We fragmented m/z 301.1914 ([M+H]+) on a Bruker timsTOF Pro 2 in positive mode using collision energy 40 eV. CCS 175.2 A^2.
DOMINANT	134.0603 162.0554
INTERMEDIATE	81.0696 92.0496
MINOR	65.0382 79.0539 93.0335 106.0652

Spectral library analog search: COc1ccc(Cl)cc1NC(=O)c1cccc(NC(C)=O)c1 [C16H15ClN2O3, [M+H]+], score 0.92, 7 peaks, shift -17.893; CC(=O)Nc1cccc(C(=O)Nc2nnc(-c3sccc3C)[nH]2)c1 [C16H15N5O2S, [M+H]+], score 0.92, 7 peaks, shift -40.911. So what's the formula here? C18H24N2O2. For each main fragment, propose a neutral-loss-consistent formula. 162.0554 C9H8NO2+, 134.0603 C8H8NO+, 93.0335 C6H5O+, 92.0496 C6H6N+, 81.0696 C6H9+. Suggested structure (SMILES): C1CCCC2CCCN(C(=O)c3cccc(NC(C)=O)c3)C12. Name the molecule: N-[3-(decahydroquinoline-1-carbonyl)phenyl]acetamide.
